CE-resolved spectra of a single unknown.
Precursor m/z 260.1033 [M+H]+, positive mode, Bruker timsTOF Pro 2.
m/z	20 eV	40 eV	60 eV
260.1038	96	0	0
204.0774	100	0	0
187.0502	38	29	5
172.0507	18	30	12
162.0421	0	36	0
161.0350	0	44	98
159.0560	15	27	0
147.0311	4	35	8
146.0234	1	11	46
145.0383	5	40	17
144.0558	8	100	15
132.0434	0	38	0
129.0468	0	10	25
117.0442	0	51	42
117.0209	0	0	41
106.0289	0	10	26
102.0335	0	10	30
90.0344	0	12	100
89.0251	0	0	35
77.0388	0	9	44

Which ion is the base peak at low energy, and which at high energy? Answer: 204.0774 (C10H10N3O2+) and 90.0344 (C6H4N+), respectively.
FRAGMENTS: 204.0774 C10H10N3O2+, 187.0502 C10H7N2O2+, 172.0507 C9H6N3O+, 159.0560 C9H7N2O+, 147.0311 C8H5NO2+, 146.0234 C8H4NO2+, 132.0434 C8H6NO+, 117.0209 C7H3NO+
FORMULA: C13H13N3O3
NAME: 4-[(5-ethyl-1,2,4-oxadiazol-3-yl)methoxy]-3-methoxybenzonitrile
SMILES: CCc1nc(COc2ccc(C#N)cc2OC)no1
